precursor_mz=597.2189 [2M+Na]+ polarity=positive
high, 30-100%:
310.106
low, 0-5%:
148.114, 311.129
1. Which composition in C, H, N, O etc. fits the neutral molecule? C16H17NO4
2. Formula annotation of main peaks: 148.114 C10H14N+
3. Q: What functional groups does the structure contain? carboxylic acid; amide; benzene ring; furan
4. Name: 2-[N-ethyl-1-(furan-3-yl)formamido]-3-phenylpropanoic acid
5. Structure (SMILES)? c1ccccc1CC(C(=O)O)N(CC)C(=O)c1ccoc1
6. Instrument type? Bruker timsTOF Pro 2
7. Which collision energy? 20 eV
8. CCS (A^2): 230.7
